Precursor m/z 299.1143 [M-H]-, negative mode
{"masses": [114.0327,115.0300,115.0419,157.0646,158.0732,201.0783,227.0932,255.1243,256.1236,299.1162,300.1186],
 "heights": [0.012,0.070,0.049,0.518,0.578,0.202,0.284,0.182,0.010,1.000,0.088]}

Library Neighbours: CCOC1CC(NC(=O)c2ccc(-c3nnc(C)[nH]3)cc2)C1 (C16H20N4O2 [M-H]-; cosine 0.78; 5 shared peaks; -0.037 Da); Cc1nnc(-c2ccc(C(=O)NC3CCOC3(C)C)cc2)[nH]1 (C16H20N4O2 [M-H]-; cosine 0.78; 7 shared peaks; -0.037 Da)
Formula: C15H16N4O3
Fragments: 255.1243 C14H15N4O-, 227.0932 C12H11N4O-, 201.0783 C10H9N4O-, 158.0732 C9H8N3-, 157.0646 C11H9O-
Smiles: Cc1nnc(-c2ccc(C(=O)NC3CC(C(=O)O)C3)cc2)[nH]1
Instrument: Bruker timsTOF Pro 2
Collision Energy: stepped 20/40/60 eV
Ccs: 175.7
